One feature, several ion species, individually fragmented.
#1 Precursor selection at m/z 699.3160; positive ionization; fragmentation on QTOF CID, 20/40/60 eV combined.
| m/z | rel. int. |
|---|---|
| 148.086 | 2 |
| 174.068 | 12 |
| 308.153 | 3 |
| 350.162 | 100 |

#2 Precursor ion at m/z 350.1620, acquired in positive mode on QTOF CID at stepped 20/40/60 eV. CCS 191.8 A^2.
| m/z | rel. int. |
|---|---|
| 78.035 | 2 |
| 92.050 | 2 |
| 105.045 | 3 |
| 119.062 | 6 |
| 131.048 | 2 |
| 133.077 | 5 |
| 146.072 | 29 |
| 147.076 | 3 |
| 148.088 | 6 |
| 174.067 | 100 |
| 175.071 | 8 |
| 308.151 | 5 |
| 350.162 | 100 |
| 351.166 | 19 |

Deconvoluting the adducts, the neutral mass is 349.1544 from 699.3160 as [2M+H]+, 349.1547 from 350.1620 as [M+H]+.
- Formula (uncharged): C19H19N5O2
- Major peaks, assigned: from the [2M+H]+ precursor, 350.162 C19H20N5O2+, 174.068 C9H8N3O+
- SMILES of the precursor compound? CC(=O)N1CCc2cc(NC(=O)c3cnc4c(c3)c(C)nn4C)ccc21
